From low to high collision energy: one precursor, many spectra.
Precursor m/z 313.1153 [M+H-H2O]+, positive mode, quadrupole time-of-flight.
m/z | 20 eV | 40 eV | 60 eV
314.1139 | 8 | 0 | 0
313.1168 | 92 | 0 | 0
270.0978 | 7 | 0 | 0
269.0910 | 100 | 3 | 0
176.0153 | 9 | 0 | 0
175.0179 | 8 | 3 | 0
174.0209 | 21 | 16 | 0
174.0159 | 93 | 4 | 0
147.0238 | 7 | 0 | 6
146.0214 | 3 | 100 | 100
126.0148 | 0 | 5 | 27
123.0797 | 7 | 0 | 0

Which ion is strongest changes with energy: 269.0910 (C13H12F3N2O+) at the low end, 146.0214 (C6H3F3N+) at the high end.
FRAGMENTS	269.0910 C13H12F3N2O+, 174.0159 C7H3F3NO+, 146.0214 C6H3F3N+, 126.0148 C6H2F2N+
FORMULA	C15H17F3N2O3
SMILES	C(=O)(O)CCC1CCCN(C(=O)c2ncccc2C(F)(F)F)C1
